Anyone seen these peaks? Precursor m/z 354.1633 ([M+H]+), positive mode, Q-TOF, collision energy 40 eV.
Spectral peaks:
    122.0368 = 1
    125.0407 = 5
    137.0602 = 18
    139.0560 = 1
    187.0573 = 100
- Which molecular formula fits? C17H21F2N3O3
- Functional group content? methoxy, aniline nitrogen, benzene ring
- Candidate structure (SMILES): COc1ccc(CNc2nnc(CC3CCCC3)o2)cc1OC(F)F
